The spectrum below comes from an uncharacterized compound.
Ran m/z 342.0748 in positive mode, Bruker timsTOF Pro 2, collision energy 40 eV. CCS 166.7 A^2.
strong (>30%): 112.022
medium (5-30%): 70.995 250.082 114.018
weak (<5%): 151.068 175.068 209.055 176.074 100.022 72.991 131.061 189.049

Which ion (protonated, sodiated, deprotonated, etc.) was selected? [M+H]+. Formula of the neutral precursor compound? C14H16FN3O2S2. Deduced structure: Cc1nc(CNc2ccc(F)c(N3CCCS3(=O)=O)c2)cs1.
